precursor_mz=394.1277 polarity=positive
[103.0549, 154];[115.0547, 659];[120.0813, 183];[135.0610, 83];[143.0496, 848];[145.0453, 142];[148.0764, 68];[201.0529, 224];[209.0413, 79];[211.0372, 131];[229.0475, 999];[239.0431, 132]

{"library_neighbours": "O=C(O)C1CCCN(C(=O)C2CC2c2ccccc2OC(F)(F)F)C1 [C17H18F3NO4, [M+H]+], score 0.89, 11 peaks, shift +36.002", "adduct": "[M+H]+", "neutral_mass": "393.1188", "formula": "C20H18F3NO4", "fragments": "229.0475 C11H8F3O2+; 201.0529 C10H8F3O+; 143.0496 C10H7O+; 120.0813 C8H10N+; 115.0547 C9H7+", "smiles": "O=C(O)C(CNC(=O)C1CC1c1ccccc1OC(F)(F)F)c1ccccc1", "instrument": "Bruker timsTOF Pro 2", "collision_energy": "40 eV"}
